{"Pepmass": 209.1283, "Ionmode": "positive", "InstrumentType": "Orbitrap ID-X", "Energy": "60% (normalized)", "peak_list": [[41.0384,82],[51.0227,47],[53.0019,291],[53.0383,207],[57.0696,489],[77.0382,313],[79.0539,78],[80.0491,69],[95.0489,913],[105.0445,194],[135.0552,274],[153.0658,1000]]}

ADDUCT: [M+H]+
CANDIDATE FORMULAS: C11H16N2O2 (-0.7 ppm), C6H17ClN6 (+3.4 ppm)
FORMULA: C11H16N2O2
FRAGMENTS: 153.0658 C7H9N2O2+, 135.0552 C7H7N2O+, 105.0445 C6H5N2+, 57.0696 C4H9+, 41.0384 C3H5+
DIAGNOSTIC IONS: 57.0696 = butyl cation
NAME: 1-tert-butyl-5-cyclopropyl-1H-pyrazole-3-carboxylic acid
SMILES: C1(c2cc(C(=O)O)nn2C(C)(C)C)CC1
